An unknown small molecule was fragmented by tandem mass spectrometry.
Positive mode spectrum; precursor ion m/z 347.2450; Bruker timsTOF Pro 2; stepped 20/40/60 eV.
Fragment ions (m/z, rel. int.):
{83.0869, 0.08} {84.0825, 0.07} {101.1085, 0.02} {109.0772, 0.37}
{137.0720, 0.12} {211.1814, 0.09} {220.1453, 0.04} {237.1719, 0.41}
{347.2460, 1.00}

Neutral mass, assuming [M+H]+: 347.2450 - 1.0073 = 346.2377 Da.
Mass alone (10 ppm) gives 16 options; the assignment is C19H30N4O2, error +2.4 ppm, RDBE 7.
Annotated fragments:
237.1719 C12H21N4O+, loss of C7H10O
220.1453 C12H18N3O+, loss of C7H13NO
211.1814 C12H23N2O+, loss of C7H8N2O
137.0720 C7H9N2O+, loss of C12H22N2O
109.0772 C6H9N2+, loss of C13H22N2O2
84.0825 C5H10N+, loss of C14H21N3O2; tetrahydropyridinium (piperidine type)
83.0869 C6H11+, loss of C13H20N4O2
Fragment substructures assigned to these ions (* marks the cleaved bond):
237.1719 *NC1CCN(C(=O)Cc2c(C)n[nH]c2C)CC1
220.1453 *C1CCN(C(=O)Cc2c(C)n[nH]c2C)CC1
211.1814 *N1CCC(NC(=O)C2CCCCC2)CC1
137.0720 *C(=O)Cc1c(C)n[nH]c1C
Annotation: Cc1n[nH]c(C)c1CC(=O)N1CCC(NC(=O)C2CCCCC2)CC1, C19H30N4O2
